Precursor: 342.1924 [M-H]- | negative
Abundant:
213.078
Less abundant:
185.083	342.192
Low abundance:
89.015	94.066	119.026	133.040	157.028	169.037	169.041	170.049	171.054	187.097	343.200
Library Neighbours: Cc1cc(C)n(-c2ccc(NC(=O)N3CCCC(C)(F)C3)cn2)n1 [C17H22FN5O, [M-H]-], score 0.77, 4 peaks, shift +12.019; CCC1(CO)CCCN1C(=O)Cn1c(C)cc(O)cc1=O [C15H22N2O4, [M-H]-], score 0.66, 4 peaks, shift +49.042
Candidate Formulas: C13H25F4N5O (+0.4 ppm), C15H31F2NO3S (+1.2 ppm), C18H25N5O2 (-3.3 ppm), C13H31ClFN5S (+7.0 ppm); 27 CHNOPSFCl formulas within 10 ppm
Formula: C18H25N5O2
Fragments: 213.078 C11H9N4O-, 185.083 C10H9N4-, 133.040 C7H5N2O-
Smiles: c1(-n2nc(C)cc2C)ccc(NC(=O)N2CCCC(COC)C2)cn1
Instrument: Bruker timsTOF Pro 2
Collision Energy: 40 eV
Ccs: 206.1
